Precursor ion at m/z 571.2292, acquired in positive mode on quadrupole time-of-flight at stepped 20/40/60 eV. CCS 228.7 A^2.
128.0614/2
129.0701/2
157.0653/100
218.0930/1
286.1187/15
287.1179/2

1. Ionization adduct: [2M+H]+
2. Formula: C15H15N3O3
3. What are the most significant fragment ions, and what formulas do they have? 286.1187 C15H16N3O3+; 157.0653 C11H9O+
4. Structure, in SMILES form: c1cccc(C(NC(=O)C2CNC(=O)N2)c2ccco2)c1
